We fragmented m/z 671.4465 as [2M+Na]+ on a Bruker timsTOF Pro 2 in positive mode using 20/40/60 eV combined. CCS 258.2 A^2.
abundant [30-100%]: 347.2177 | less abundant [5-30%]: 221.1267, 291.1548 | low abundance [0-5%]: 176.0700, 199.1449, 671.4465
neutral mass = 324.2274
formula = C15H28N6O2
fragments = 347.2177 C15H28N6NaO2+, 291.1548 C11H20N6NaO2+, 221.1267 C10H18N2NaO2+
rdbe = 5
groups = amide, alcohol, tertiary amine, piperidine
smiles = CN(C)C(=O)CC1(O)CCCN(Cc2nnnn2C(C)(C)C)C1
